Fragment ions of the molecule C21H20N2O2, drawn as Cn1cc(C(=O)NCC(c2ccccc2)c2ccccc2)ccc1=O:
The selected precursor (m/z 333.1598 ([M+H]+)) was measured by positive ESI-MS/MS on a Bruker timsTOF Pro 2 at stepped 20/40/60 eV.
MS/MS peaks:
[80.0497,9] (C5H6N+)
[81.0575,4] (C5H7N+)
[108.0449,3] (C6H6NO+)
[109.0525,100] (C6H7NO+)
[136.0399,6] (C7H6NO2+)
[137.0469,4] (C7H7NO2+)
[138.0549,3] (C7H8NO2+)
[153.0665,4] (C7H9N2O2+)
[165.0672,5] (C8H9N2O2+)
[166.0747,4] (C8H10N2O2+)
[333.1605,93] (C21H21N2O2+)
CCS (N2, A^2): 189.2
